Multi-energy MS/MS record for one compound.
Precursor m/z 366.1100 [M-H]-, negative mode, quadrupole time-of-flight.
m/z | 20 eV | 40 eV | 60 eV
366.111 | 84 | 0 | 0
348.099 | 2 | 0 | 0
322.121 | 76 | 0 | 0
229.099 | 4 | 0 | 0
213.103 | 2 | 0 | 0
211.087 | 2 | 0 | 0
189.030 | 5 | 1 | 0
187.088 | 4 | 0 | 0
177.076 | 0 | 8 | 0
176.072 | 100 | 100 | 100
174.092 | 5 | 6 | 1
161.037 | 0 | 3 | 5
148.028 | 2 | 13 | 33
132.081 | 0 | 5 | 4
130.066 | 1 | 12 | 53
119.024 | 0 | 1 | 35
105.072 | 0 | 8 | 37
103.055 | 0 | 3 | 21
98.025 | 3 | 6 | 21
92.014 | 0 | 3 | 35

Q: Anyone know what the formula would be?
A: C19H17N3O5
Q: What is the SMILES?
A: c1(-c2ccoc2)noc(CCC(=O)N2Cc3ccccc3CC2C(=O)O)n1
